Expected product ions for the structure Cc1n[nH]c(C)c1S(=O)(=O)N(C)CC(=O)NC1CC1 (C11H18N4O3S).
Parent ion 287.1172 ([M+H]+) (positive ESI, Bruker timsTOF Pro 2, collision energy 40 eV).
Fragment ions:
S [over 30%]: [159.023]
M [5 to 30%]: [95.061; 111.056]
W [up to 5%]: [84.082; 97.076; 129.103; 161.018]
Ion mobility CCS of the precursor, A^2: 163.3
